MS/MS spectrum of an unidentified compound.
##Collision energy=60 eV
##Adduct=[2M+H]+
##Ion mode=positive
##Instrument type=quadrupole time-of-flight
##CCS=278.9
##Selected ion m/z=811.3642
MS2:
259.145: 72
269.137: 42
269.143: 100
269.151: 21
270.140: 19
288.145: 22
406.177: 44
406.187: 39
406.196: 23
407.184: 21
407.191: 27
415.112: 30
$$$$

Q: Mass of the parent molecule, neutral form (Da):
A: 405.1801
Q: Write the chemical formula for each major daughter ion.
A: 406.187 C22H24N5O3+, 259.145 C15H19N2O2+
Q: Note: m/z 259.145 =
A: C15H19N2O2+
Q: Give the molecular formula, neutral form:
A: C22H23N5O3
Q: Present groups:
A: tertiary amine, nitro, benzene ring, pyridine, pyrrolidine
Q: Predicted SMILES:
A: c1(CCN2CC3CCCC3(c3nc(-c4cccnc4)no3)C2)ccc([N+](=O)[O-])cc1
